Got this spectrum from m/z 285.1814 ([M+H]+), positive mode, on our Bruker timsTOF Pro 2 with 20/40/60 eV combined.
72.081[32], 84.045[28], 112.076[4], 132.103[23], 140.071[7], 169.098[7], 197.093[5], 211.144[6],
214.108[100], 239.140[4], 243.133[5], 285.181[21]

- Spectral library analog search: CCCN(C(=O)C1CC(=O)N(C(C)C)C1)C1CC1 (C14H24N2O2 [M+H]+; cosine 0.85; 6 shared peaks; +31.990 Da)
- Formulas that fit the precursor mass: C14H24N2O4 (+1.8 ppm), C17H23F3 (-3.7 ppm), C14H25ClN4 (-9.3 ppm); 13 CHNOPSFCl formulas within 10 ppm
- Composition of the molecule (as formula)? C14H24N2O4
- Any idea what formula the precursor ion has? C14H25N2O4+
- Top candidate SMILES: CCOC(=O)CN(CC)C(=O)C1CC(=O)N(C(C)C)C1
